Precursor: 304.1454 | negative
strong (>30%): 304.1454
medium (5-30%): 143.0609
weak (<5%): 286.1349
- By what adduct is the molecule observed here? [M-H]-
- Give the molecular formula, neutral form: C19H19N3O
- What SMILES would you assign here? Cc1cc(C)c(NC(=O)c2cc3ccccc3nc2N)c(C)c1
- Chemical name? 2-amino-N-(2,4,6-trimethylphenyl)quinoline-3-carboxamide
- MS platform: Orbitrap ID-X
- CE: NCE 20
